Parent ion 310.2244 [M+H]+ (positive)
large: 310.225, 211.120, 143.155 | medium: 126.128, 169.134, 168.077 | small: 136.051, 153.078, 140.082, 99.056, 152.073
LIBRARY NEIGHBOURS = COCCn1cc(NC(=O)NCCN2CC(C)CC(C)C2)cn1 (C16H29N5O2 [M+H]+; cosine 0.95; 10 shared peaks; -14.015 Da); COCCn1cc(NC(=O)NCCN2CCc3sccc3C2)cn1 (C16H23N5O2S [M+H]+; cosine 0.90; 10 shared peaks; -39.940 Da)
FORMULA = C15H27N5O2
FRAGMENTS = 211.120 C9H15N4O2+, 169.134 C9H17N2O+, 168.077 C7H10N3O2+, 143.155 C8H19N2+, 126.128 C8H16N+
RDBE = 5
GROUPS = methoxy, tertiary amine, urea, piperidine, pyrazole
SMILES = N(C(=O)NCCN1CCC(C)CC1)c1cnn(CCOC)c1
INSTRUMENT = Bruker timsTOF Pro 2
COLLISION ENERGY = 20/40/60 eV combined
CCS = 181.5
